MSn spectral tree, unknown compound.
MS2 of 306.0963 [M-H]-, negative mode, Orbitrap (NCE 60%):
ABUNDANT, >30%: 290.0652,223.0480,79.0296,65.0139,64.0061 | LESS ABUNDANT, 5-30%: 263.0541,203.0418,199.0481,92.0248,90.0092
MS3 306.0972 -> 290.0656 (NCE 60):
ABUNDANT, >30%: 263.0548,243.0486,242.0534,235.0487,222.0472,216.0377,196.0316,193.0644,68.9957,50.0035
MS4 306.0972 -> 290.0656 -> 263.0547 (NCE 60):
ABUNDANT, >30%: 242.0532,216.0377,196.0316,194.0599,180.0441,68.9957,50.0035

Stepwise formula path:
C14H11F3N5- -(CH4)-> C13H7F3N5- -(CHN)-> C12H6F3N4-
Elemental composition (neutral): C14H12F3N5. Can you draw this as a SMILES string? Cn1ncc2c(Nc3cccc(CC(F)(F)F)c3)ncnc21.
